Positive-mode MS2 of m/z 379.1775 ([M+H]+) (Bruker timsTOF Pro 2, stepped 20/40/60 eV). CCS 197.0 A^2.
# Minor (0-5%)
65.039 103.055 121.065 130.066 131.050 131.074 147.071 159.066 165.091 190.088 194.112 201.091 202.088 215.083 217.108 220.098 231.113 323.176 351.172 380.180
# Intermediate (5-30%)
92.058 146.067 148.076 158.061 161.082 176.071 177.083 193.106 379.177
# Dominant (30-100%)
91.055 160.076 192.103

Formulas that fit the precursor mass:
C17H31Cl2F3O (-0.5 ppm), C14H27F4N2O3P (+1.8 ppm), C21H22N4O3 (+2.7 ppm), C11H26N10OS2 (-8.0 ppm); 85 CHNOPSFCl formulas within 10 ppm
Formula:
C21H22N4O3
Report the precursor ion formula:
C21H23N4O3+
Which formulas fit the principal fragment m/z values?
192.103 C11H14NO2+, 160.076 C10H10NO+, 91.055 C7H7+
Give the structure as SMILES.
COc1cc2c(cc1OC)CN(C(=O)c1cn(Cc3ccccc3)nn1)CC2
